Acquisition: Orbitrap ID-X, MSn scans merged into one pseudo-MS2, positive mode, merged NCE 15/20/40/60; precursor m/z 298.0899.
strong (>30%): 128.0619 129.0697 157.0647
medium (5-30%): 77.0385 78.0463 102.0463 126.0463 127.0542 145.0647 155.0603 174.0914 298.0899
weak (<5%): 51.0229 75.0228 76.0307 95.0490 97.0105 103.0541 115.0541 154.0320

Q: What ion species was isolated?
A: [M+H-H2O]+
Q: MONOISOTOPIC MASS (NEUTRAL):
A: 315.0929
Q: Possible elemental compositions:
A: C7H13ClF3N9 (-0.8 ppm), C17H17NO3S (+0.9 ppm), C17H15ClFN3 (-2.1 ppm), C11H23Cl2N3OS (-2.2 ppm); 23 CHNOPSFCl formulas within 5 ppm
Q: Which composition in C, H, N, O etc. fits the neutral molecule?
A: C17H17NO3S
Q: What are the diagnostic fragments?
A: 77.0385 = phenyl
Q: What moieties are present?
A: amide, alcohol, benzene ring, furan, thiophene
Q: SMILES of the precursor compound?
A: O=C(Cc1cccs1)NCCC(O)c1cc2ccccc2o1
